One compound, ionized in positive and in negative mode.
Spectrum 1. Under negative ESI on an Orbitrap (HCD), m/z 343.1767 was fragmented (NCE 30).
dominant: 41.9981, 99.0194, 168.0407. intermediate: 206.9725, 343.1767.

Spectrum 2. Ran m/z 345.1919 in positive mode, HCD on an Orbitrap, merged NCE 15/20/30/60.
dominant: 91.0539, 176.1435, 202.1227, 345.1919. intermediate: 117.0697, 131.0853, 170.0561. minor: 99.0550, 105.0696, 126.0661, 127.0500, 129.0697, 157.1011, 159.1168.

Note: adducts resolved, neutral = 344.1840 from 343.1767 as [M-H]-; 344.1846 from 345.1919 as [M+H]+.
1. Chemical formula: C18H24N4O3
2. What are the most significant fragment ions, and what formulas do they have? from the [M+H]+ precursor, 202.1227 C13H16NO+, 176.1435 C12H18N+, 170.0561 C6H8N3O3+, 117.0697 C9H9+, 91.0539 C7H7+
3. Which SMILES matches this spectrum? O=C(NCCN1C(=O)CNC1=O)N1CCC(Cc2ccccc2)CC1
